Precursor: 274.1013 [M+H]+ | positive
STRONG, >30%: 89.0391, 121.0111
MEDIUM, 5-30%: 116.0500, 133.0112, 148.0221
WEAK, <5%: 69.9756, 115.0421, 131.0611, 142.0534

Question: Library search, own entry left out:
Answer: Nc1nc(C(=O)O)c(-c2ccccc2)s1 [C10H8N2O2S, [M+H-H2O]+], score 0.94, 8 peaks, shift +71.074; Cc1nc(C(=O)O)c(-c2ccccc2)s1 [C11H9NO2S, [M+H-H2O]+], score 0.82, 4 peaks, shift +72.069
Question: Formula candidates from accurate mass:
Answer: C14H15N3OS (+1.6 ppm), C15H16NO2P (+7.9 ppm), C14H12FN3O2 (+9.8 ppm); 28 CHNOPSFCl formulas within 10 ppm
Question: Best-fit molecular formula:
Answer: C14H15N3OS
Question: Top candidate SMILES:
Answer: Nc1nc(C(=O)NCC2CC2)c(-c2ccccc2)s1
Question: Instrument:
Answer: Bruker timsTOF Pro 2
Question: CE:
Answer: 60 eV
Question: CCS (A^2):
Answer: 160.4
